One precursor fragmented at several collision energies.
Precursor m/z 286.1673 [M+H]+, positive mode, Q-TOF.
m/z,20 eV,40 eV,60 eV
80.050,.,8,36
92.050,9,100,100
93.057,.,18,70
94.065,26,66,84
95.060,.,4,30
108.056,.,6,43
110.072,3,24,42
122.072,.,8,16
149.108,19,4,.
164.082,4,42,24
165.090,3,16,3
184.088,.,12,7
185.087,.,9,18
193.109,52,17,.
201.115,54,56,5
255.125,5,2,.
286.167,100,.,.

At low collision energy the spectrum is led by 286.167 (C15H20N5O+); at high energy, 92.050 (C6H6N+) takes over.
Q: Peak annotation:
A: 193.109 C9H13N4O+, 184.088 C11H10N3+, 165.090 C8H11N3O+, 164.082 C8H10N3O+, 149.108 C9H13N2+, 122.072 C6H8N3+, 110.072 C5H8N3+, 108.056 C5H6N3+
Q: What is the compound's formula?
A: C15H19N5O
Q: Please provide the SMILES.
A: CN(Cc1cccnc1)C1CCN(c2cnn(C)c2)C1=O
